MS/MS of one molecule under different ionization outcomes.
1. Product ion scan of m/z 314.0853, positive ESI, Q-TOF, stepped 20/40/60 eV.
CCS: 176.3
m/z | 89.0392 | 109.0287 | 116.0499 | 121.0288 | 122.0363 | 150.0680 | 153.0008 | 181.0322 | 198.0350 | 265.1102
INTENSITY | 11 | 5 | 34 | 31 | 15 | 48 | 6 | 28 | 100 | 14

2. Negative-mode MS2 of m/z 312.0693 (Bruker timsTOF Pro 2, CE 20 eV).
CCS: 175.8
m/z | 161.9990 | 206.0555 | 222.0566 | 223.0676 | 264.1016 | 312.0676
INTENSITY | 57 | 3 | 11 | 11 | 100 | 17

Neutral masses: 313.0780 from 314.0853 as [M+H]+, 313.0766 from 312.0693 as [M-H]-.
Q: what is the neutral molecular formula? C17H15NO3S. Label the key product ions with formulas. from the [M-H]- precursor, 161.9990 C8H4NOS-. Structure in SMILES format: N#Cc1ccc(CS(=O)c2ccc3c(c2)OCCCO3)cc1.
